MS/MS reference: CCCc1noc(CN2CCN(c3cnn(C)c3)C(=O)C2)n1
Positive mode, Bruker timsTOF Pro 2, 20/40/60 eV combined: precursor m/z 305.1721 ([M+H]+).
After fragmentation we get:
81.0448	3
83.0603	5
95.0606	6
97.0759	3
108.0558	4
110.0718	8
122.0720	3
124.0874	9
136.0875	3
138.1032	4
165.1142	100
193.1091	81
305.1720	11
Collision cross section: 178.3
